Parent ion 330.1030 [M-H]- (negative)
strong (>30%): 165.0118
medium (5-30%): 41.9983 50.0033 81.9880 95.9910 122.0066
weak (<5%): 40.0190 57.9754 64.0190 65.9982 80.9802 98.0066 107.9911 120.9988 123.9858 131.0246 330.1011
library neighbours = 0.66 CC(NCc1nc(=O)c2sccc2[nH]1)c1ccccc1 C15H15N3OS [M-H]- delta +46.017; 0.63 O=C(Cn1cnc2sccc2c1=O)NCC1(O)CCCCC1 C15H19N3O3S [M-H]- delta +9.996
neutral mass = 331.1103
formula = C15H17N5O2S
fragments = 50.0033 C3N-; 41.9983 CNO-
smiles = CCn1nccc1C(=O)NCCn1c(C)nc2sccc2c1=O
instrument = Orbitrap ID-X, MSn scans merged into one pseudo-MS2
collision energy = NCE 15/20/40/60 merged
